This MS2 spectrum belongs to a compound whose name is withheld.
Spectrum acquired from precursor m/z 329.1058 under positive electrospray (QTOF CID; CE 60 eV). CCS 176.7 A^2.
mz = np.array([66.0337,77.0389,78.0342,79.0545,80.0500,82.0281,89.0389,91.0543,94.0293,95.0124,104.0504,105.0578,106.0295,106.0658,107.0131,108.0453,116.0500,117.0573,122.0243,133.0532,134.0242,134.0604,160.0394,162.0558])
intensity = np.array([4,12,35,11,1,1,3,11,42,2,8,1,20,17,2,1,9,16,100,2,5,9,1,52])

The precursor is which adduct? [M+H]+. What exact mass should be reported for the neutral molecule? 328.0979. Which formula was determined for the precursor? C18H18ClN2O2+. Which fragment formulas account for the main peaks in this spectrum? 162.0558 C9H8NO2+; 122.0243 C6H4NO2+; 94.0293 C5H4NO+. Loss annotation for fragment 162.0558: C9H10ClN. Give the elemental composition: C18H17ClN2O2. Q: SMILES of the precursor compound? CC1Cc2cc(Cl)ccc2N1C(=O)c1cccn(C2CC2)c1=O.
